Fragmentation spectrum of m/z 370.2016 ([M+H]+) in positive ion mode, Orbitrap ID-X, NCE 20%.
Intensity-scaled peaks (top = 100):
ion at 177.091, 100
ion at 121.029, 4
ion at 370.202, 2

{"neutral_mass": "369.1940", "candidate_formulas": "C22H27NO4 (+0.9 ppm), C16H33Cl2N3O2 (-1.8 ppm), C15H24F5N5 (-2.3 ppm), C17H27F4NO3 (+4.4 ppm), C20H32FNS2 (-4.6 ppm); 21 CHNOPSFCl formulas within 5 ppm", "formula": "C22H27NO4", "precursor_ion": "C22H28NO4+", "fragments": "177.091 C11H13O2+; 121.029 C7H5O2+", "smiles": "CCCCOc1ccc(C(=O)Nc2ccccc2OCC2CCCO2)cc1"}
